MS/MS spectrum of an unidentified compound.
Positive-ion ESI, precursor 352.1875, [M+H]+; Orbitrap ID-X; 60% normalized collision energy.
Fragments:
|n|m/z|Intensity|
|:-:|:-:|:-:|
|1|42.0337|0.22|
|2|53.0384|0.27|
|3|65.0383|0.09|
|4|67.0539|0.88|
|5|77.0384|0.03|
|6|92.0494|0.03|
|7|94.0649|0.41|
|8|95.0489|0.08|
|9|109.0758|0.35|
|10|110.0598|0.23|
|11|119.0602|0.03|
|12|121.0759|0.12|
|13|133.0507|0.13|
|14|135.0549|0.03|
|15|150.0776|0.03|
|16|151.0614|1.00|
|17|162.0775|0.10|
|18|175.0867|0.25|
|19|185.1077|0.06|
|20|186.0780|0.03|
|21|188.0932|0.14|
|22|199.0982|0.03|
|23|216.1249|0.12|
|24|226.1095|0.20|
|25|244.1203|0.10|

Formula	C18H21N7O
Smiles	c1(C)ccc(NC(=O)C2CCCN(c3ncnc4c3cnn4C)C2)nc1
